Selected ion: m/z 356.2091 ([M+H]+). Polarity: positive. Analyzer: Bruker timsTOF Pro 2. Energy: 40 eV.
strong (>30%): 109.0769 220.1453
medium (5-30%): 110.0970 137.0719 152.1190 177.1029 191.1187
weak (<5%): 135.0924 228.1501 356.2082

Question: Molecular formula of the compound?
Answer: C19H25N5O2
Question: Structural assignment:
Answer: Cc1n[nH]c(C)c1CC(=O)N1CC2CCCC2(c2nnc(C3CC3)o2)C1
